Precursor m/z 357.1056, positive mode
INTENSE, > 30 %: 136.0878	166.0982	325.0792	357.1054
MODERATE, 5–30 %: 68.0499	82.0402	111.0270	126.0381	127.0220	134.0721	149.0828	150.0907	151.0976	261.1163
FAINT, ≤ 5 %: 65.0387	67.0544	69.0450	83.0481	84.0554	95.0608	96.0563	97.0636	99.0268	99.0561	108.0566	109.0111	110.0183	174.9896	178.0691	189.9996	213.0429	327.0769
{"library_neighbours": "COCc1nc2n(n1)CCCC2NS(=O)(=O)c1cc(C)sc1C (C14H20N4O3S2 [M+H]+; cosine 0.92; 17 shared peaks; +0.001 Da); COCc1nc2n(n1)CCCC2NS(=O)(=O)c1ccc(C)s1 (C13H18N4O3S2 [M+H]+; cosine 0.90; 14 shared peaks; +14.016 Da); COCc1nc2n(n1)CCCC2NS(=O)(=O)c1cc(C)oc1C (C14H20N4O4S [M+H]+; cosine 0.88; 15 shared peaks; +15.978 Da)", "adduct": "[M+H]+", "neutral_mass": "356.0977", "formula": "C14H20N4O3S2", "precursor_ion": "C14H21N4O3S2+", "fragments": "325.0792 C13H17N4O2S2+; 166.0982 C8H12N3O+; 151.0976 C7H11N4+; 136.0878 C7H10N3+; 111.0270 C6H7S+", "neutral_losses": "CH4O (methanol) to 325.0792", "rdbe": "7", "smiles": "COCc1nc2n(n1)CCCC2NS(=O)(=O)c1cc(C)c(C)s1", "name": "N-[2-(methoxymethyl)-5H,6H,7H,8H-[1,2,4]triazolo[1,5-a]pyridin-8-yl]-4,5-dimethylthiophene-2-sulfonamide", "instrument": "Bruker timsTOF Pro 2", "collision_energy": "stepped 20/40/60 eV", "ccs": "183.0"}
